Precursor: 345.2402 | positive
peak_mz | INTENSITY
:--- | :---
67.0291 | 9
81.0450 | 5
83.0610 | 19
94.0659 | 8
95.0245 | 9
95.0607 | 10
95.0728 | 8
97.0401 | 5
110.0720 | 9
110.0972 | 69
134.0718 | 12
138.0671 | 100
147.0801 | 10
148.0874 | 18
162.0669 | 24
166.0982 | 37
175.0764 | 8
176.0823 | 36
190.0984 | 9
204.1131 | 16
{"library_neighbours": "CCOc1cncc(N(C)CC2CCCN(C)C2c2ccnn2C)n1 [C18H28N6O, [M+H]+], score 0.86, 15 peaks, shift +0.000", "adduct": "[M+H]+", "neutral_mass": "344.2325", "formula": "C18H28N6O", "fragments": "204.1131 C11H14N3O+; 176.0823 C9H10N3O+; 166.0982 C8H12N3O+; 162.0669 C8H8N3O+; 148.0874 C8H10N3+; 138.0671 C6H8N3O+; 110.0972 C7H12N+; 83.0610 C4H7N2+", "smiles": "CCOc1cncc(N(C)CC2CCCN(C)C2c2cncn2C)n1", "instrument": "Bruker timsTOF Pro 2", "collision_energy": "60 eV", "ccs": "179.8"}
